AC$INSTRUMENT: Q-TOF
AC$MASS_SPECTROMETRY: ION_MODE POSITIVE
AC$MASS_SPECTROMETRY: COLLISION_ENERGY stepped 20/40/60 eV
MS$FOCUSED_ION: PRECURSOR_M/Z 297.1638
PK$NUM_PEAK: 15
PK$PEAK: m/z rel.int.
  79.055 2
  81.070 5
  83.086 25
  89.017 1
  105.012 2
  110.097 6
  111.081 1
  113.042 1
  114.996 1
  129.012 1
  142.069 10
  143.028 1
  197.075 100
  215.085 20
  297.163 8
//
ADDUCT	[M+H]+
FORMULA	C15H24N2O2S
SMILES	O=S(Cc1noc(C2CCCCC2)n1)C1CCCCC1
NAME	3-[(cyclohexanesulfinyl)methyl]-5-cyclohexyl-1,2,4-oxadiazole
